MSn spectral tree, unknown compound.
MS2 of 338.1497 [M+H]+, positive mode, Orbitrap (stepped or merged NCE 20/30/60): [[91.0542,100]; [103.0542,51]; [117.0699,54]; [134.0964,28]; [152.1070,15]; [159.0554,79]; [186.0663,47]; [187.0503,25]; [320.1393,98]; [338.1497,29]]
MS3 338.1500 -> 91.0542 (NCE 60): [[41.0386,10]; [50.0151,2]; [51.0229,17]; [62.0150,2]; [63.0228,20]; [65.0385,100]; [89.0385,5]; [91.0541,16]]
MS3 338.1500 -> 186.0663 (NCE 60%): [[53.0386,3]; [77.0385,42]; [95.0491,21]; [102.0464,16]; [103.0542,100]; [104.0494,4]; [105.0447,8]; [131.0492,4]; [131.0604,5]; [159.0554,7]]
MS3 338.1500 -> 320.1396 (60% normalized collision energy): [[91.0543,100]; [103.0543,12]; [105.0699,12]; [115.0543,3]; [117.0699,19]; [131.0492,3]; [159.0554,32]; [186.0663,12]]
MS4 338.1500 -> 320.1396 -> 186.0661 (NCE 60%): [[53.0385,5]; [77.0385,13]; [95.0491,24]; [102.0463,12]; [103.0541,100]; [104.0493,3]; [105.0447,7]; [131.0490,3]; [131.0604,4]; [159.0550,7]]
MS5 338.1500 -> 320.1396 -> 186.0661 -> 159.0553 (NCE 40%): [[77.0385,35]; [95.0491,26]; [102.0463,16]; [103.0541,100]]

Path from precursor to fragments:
C19H20N3O3+ -(C12H13N3O3)-> C7H7+
C19H20N3O3+ -(C9H12O2)-> C10H8N3O+
C19H20N3O3+ -(H2O)-> C19H18N3O2+ -(C9H10O)-> C10H8N3O+ -(CHN)-> C9H7N2O+
Q: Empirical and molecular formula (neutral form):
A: C19H19N3O3
Q: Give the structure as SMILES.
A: c12ccccc1c(CC(=O)NC(CO)Cc1ccccc1)n[nH]c2=O
